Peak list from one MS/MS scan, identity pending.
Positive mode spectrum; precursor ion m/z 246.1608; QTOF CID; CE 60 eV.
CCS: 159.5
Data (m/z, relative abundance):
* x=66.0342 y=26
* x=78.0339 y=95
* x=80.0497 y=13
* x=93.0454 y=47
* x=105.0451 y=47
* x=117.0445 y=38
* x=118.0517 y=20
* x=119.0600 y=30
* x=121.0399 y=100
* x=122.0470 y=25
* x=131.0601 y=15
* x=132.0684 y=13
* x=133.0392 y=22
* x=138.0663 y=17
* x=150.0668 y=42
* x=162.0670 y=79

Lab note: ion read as [M+H]+, so M = 246.1608 - 1.0073 = 245.1535 Da.
Formula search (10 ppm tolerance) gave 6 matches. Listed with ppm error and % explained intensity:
C11H20FN3O2 -1.8 ppm, 26%
C14H19N3O +2.9 ppm, 100%
C12H24NO2P -3.8 ppm, 45%
C13H24ClNO -4.6 ppm, 27%
C7H16FN9 +9.2 ppm, 43%
No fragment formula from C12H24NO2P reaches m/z 133.0392, yet C14H19N3O explains it as C7H5N2O+.
We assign C14H19N3O, which fits the MS/MS peaks best (+2.9 ppm; RDBE = 7).
Key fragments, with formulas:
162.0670 C8H8N3O+, loss of C6H12
150.0668 C7H8N3O+, loss of C7H12
138.0663 C6H8N3O+, loss of C8H12
133.0392 C7H5N2O+, loss of C7H15N
121.0399 C6H5N2O+, loss of C8H15N
105.0451 C6H5N2+, loss of C8H15NO
93.0454 C5H5N2+, loss of C9H15NO
78.0339 C5H4N+, loss of C9H16N2O
66.0342 C4H4N+, loss of C10H16N2O
Identified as NC(=O)c1ccnc(N(CC2CC2)CC2CC2)c1 (molecular formula C14H19N3O).
